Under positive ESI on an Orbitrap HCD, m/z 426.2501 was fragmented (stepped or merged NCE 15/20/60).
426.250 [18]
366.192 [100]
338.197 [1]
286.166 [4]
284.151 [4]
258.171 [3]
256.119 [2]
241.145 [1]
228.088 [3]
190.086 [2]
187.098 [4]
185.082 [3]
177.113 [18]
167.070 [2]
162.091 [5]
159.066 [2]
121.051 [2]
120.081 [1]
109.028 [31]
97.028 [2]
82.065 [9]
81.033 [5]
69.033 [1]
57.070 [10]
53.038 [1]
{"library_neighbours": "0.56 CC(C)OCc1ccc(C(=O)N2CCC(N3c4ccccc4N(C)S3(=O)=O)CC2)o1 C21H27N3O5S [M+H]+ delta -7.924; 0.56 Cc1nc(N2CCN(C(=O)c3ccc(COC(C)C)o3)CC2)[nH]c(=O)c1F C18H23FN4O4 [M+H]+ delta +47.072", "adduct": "[M+H]+", "formula": "C23H31N5O3", "diagnostic_ions": "57.070 = butyl cation", "smiles": "CC(C)OCc1ccc(C(=O)N2CCC(c3nnc4ccc(C(C)(C)C)nn34)CC2)o1"}
